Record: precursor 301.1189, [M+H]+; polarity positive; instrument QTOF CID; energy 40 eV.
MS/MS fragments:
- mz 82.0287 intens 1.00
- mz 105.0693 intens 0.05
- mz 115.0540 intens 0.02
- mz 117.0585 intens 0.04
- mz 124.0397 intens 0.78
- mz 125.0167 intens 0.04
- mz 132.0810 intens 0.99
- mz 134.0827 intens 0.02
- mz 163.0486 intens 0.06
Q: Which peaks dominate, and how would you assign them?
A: 132.0810 C9H10N+, 124.0397 C6H6NO2+, 117.0585 C8H7N+, 105.0693 C8H9+, 82.0287 C4H4NO+
Q: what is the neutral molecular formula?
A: C16H16N2O4
Q: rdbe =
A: 10
Q: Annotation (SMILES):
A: Cc1noc(C)c1C(=O)N1CCc2ccccc2C1C(=O)O
